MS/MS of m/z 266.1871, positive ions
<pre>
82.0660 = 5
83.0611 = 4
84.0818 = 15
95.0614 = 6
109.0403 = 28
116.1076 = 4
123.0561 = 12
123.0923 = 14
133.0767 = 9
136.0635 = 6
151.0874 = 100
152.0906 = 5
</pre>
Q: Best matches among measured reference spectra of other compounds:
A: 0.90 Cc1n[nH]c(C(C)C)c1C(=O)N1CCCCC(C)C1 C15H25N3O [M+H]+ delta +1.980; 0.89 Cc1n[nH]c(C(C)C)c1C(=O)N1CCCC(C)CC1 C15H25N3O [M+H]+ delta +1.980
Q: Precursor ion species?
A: [M+H]+
Q: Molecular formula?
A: C14H23N3O2
Q: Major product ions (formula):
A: 151.0874 C8H11N2O+, 133.0767 C8H9N2+, 123.0923 C7H11N2+, 109.0403 C5H5N2O+, 84.0818 C5H10N+
Q: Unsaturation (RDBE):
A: 5
Q: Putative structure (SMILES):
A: N1(C(=O)c2c(C)n[nH]c2C(C)C)CCCC(OC)C1
Q: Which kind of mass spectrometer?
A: Bruker timsTOF Pro 2
Q: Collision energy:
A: 40 eV
Q: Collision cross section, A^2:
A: 163.9
